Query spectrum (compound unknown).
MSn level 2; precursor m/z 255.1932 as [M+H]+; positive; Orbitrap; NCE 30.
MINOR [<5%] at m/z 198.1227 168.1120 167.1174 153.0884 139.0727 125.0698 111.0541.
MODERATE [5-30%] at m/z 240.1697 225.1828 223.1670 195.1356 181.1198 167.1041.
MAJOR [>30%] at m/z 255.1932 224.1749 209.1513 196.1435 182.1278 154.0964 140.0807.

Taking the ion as [M+H]+, the neutral mass is 255.1932 - 1.0073 = 254.1859 Da.
Note: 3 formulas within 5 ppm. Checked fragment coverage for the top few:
C13H25F3O +0.7 ppm, 96%
C11H22N6O +1.6 ppm, 100%
C8H23FN6O2 -2.9 ppm, 0%
Note: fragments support C11H22N6O best. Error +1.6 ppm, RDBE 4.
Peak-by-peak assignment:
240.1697 C10H20N6O+, loss of a methyl radical (CH3)
224.1749 C10H20N6+, loss of CH3O
223.1670 C10H19N6+, loss of methanol (CH4O)
209.1513 C9H17N6+, loss of C2H6O
195.1356 C8H15N6+, loss of C3H8O
167.1041 C6H11N6+, loss of C5H12O
140.0807 C4H8N6+, loss of C7H15O
Structure: c1(NCCC)nc(NCCC)nc(N(C)OC)n1 (C11H22N6O).
